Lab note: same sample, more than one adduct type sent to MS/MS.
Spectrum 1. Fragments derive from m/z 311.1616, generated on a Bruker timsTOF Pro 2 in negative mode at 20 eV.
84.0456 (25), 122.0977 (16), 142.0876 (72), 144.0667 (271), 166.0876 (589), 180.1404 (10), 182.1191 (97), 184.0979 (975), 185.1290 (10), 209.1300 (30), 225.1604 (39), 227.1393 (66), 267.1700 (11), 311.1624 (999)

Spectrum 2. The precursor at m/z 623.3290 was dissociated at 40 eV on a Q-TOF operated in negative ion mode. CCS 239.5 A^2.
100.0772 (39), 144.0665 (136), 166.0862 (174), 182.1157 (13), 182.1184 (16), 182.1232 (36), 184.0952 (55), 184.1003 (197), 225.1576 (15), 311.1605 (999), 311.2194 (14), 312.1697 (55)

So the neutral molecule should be 312.1689 from 311.1616 as [M-H]-; 312.1681 from 623.3290 as [2M-H]-.
FORMULA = C15H24N2O5
FRAGMENTS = from the [2M-H]- precursor, 311.1605 C15H23N2O5-, 166.0862 C9H12NO2-, 144.0665 C6H10NO3-, 100.0772 C5H10NO-
NAME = 2-[4-(2-cyclopentyl-2-acetamidoacetyl)morpholin-2-yl]acetic acid
SMILES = CC(=O)NC(C(=O)N1CCOC(CC(=O)O)C1)C1CCCC1
